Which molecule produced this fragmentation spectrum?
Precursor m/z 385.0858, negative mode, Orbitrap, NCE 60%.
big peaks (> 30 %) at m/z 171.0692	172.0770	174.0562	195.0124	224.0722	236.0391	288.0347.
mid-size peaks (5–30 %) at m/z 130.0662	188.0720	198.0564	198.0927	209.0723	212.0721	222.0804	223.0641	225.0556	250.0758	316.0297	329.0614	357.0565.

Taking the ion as [M-H]-, the neutral mass is 385.0858 + 1.0073 = 386.0931 Da.
Of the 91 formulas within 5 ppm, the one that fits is C19H18N2O5S (-1.5 ppm, RDBE 12).
Peak-by-peak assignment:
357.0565 C17H13N2O5S-, loss of ethylene (C2H4)
329.0614 C16H13N2O4S-, loss of C3H4O
288.0347 C14H10NO4S-, loss of C5H7NO
236.0391 C11H10NO3S-, loss of C8H7NO2
172.0770 C11H10NO-, loss of C8H7NO4S
130.0662 C9H8N-, loss of C10H9NO5S
Fragment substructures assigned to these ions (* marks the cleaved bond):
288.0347 *c1ccc(S(=O)(=O)Nc2ccc3c(c2)OCCO3)cc1
236.0391 *S(=O)(=O)c1ccc(-c2c(C)noc2C)cc1
172.0770 *c1ccc(-c2c(C)noc2C)cc1
Identity: N-(2,3-DIHYDRO-1,4-BENZODIOXIN-6-YL)-4-(3,5-DIMETHYL-1,2-OXAZOL-4-YL)BENZENE-1-SULFONAMIDE, C19H18N2O5S, structure Cc1noc(C)c1-c1ccc(S(=O)(=O)Nc2ccc3c(c2)OCCO3)cc1.
